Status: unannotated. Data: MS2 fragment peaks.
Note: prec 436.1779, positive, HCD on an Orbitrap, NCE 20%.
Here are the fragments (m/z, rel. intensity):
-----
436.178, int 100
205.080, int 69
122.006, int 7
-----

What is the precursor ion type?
[M+H]+
Molecular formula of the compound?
C21H24F3N5S
Best-matching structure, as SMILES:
C(c1ccc(C#N)s1)N1CCC(N2CCN(c3cccc(C(F)(F)F)n3)CC2)CC1
